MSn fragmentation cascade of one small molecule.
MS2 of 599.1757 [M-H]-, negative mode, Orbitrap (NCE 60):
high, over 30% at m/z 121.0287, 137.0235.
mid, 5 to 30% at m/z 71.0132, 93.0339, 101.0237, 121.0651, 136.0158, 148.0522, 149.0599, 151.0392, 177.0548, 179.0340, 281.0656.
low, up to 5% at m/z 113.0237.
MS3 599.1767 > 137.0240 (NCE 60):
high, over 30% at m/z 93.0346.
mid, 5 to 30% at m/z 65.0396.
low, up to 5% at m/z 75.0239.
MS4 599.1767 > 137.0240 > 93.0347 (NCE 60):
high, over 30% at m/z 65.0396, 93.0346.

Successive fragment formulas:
C30H31O13- -(C23H26O10)-> C7H5O3- -(CO2)-> C6H5O-
formula	C30H32O13
class	Lipids and lipid-like molecules / Prenol lipids
smiles	O1C2OC3(C)CC1(O)C1CC3(OC3OC(COC(=O)c4ccc(O)cc4)C(O)C(O)C3O)C21COC(=O)c1ccccc1
name	mudanpioside C
